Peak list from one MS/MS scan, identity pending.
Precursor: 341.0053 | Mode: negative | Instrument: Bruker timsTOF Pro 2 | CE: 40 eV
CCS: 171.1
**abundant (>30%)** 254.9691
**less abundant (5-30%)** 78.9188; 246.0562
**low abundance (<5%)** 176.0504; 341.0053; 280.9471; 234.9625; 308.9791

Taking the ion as [M-H]-, the neutral mass is 341.0053 + 1.0073 = 342.0126 Da.
The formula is C12H12BrFN4O2 (-0.6 ppm, RDBE 8).
Explained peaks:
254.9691 C8H5BrFN4-, loss of C4H6O2
246.0562 C11H7FN4O2-, loss of CH4Br
78.9188 Br-, loss of C12H11FN4O2; bromide
Substructure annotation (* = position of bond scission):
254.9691 *Nc1nc(-c2ccc(Br)cc2F)n[nH]1
Best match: N-[3-(4-bromo-2-fluorophenyl)-1H-1,2,4-triazol-5-yl]-2-methoxypropanamide (C12H12BrFN4O2), SMILES COC(C)C(=O)Nc1nc(-c2ccc(Br)cc2F)n[nH]1
